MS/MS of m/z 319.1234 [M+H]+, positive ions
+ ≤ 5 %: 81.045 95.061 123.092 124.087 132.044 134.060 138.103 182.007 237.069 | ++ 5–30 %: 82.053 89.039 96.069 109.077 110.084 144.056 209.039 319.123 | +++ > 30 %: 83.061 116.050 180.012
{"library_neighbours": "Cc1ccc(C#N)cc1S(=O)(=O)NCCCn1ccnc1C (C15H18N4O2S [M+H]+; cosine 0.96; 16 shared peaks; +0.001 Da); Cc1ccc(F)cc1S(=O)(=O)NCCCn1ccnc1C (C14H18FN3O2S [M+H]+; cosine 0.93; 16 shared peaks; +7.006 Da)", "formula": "C15H18N4O2S", "name": "4-cyano-2-methyl-N-[3-(2-methyl-1H-imidazol-1-yl)propyl]benzene-1-sulfonamide", "smiles": "Cc1cc(C#N)ccc1S(=O)(=O)NCCCn1ccnc1C", "instrument": "Bruker timsTOF Pro 2", "collision_energy": "40 eV", "ccs": "176.1"}
